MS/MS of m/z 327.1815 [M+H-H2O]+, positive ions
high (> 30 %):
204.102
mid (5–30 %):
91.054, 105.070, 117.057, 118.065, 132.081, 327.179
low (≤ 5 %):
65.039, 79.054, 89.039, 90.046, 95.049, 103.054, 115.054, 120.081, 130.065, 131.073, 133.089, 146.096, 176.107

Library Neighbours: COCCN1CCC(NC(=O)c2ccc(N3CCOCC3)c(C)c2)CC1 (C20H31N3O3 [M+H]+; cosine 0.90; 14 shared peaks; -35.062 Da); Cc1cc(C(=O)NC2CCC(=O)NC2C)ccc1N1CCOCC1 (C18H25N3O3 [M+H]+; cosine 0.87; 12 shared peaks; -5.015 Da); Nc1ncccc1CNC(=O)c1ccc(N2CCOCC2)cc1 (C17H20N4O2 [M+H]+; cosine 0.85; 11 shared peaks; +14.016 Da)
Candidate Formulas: C18H24N4O3 (-0.2 ppm), C10H26ClFN8O2 (-1.0 ppm), C14H28F3N2O2P (+2.1 ppm), C11H30ClN6O2P (-2.5 ppm), C15H25FN4O4 (-3.5 ppm); 24 CHNOPSFCl formulas within 5 ppm
Formula: C18H24N4O3
Groups: amide, alcohol, aniline nitrogen, benzene ring, morpholine, pyrazole
Smiles: Cc1cc(C(=O)NCC(O)c2ccnn2C)ccc1N1CCOCC1
Instrument: Orbitrap ID-X, MSn scans merged into one pseudo-MS2
Collision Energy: stepped or merged NCE 20/30/40/60
